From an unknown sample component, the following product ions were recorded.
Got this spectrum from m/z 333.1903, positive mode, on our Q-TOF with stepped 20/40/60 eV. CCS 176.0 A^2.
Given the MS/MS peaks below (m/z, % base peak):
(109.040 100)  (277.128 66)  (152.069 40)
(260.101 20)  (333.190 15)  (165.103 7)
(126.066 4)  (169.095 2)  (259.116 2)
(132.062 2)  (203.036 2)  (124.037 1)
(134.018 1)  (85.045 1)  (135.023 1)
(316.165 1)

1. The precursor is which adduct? [M+H]+
2. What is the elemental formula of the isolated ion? C15H24F3N4O+
3. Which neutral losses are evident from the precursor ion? C4H8 (butene) to 277.128
4. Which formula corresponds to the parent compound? C15H23F3N4O
5. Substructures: amide; primary amine; piperidine; pyrazole; trifluoromethyl
6. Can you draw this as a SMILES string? Cc1cc(C(=O)N2CC(N)CCC2C(F)(F)F)nn1C(C)(C)C
7. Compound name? 1-(1-tert-butyl-5-methyl-1H-pyrazole-3-carbonyl)-6-(trifluoromethyl)piperidin-3-amine
